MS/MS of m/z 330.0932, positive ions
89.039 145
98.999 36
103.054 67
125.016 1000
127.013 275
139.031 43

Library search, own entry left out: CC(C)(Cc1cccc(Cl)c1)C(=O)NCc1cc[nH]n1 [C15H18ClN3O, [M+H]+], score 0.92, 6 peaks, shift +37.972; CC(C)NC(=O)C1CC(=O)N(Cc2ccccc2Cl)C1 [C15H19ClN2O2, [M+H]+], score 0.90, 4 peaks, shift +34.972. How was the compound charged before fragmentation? [M+H]+. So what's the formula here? C15H20ClNO3S. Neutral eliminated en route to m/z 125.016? C8H15NO3S. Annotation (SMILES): CC(C)C(C(=O)N1CC(S(C)(=O)=O)C1)c1cccc(Cl)c1. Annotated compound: 2-(3-chlorophenyl)-1-(3-methanesulfonylazetidin-1-yl)-3-methylbutan-1-one. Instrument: Bruker timsTOF Pro 2. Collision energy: 60 eV. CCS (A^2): 175.7.
